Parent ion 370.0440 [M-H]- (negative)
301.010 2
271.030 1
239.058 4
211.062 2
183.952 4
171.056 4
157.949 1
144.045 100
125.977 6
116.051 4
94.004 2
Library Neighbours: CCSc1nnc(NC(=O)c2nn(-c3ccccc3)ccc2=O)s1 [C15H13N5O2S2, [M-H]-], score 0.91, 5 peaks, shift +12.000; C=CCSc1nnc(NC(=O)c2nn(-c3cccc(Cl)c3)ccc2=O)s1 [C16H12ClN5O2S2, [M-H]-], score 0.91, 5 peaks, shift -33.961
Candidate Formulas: C9H18F4N3O2PS2 (-0.4 ppm), C16H13N5O2S2 (+0.6 ppm), C16H10F5N3S (-0.8 ppm), C11H8F3N9OS (-3.2 ppm), C13H14F5N3S2 (-9.8 ppm); 158 CHNOPSFCl formulas within 10 ppm
Formula: C16H13N5O2S2
Groups: amide; thioether; benzene ring
Smiles: C=CCSc1nnc(NC(=O)c2nn(-c3ccccc3)ccc2=O)s1
Instrument: Bruker timsTOF Pro 2
Collision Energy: 40 eV
Ccs: 197.1
